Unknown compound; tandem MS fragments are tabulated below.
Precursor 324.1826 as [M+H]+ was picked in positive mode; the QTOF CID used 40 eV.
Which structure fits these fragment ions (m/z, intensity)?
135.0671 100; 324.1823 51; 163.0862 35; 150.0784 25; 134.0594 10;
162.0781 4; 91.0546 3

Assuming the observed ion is [M+H]+, M is 324.1826 - 1.0073 = 323.1753 Da.
We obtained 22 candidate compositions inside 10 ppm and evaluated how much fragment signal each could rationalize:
C15H22FN5O2 -1.3 ppm, 100%
C18H21N5O +2.2 ppm, 100%
C16H26N3O2P -2.9 ppm, 100%
C17H26ClN3O -3.5 ppm, 100%
C15H25N5OS -8.2 ppm, 100%
Coverage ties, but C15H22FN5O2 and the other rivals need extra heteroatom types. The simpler C18H21N5O is right (+2.2 ppm; RDBE 11).
Explained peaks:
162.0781 C7H8N5+, loss of C11H14O
150.0784 C6H8N5+, loss of C12H14O
135.0671 C6H7N4+, loss of C12H15NO
91.0546 C7H7+, loss of C11H15N5O
The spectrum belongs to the C18H21N5O compound Cc1nnc2ccc(NCC3(c4ccccc4)CCOCC3)nn12.
